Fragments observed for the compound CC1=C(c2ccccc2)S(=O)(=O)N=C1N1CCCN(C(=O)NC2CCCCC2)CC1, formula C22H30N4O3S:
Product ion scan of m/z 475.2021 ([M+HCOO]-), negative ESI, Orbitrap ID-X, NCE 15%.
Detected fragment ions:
44.998=100
304.111=13
429.194=9
